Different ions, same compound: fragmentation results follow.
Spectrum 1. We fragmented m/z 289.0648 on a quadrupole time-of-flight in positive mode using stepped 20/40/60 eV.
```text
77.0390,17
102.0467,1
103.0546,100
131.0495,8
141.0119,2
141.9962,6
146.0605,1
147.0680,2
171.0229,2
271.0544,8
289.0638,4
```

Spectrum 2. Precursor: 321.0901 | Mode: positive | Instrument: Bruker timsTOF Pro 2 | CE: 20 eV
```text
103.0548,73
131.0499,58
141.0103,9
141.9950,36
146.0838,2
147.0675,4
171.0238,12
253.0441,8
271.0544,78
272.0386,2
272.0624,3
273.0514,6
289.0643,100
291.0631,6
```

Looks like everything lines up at 320.0837 from 289.0648 as [M+H-CH3OH]+; 320.0828 from 321.0901 as [M+H]+ neutral.
Formula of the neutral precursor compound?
C15H16N2O4S
Peak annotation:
from the [M+H]+ precursor, 289.0643 C14H13N2O3S+; 271.0544 C14H11N2O2S+; 141.9950 C5H4NO2S+; 131.0499 C9H7O+; 103.0548 C8H7+
Canonical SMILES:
COC(C)(C(=O)NCc1nc(C(=O)O)cs1)c1ccccc1
